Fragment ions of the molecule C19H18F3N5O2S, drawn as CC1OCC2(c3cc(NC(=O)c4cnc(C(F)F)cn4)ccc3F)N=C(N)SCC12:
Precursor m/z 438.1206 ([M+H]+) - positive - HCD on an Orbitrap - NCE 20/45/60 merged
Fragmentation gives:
147.0364  100;
316.1058  49;
438.1204  41;
186.0715  41;
146.0526  24;
175.0315  19;
294.0489  17;
344.1005  17;
280.0697  16;
77.0166  12;
177.0950  10;
162.0713  9
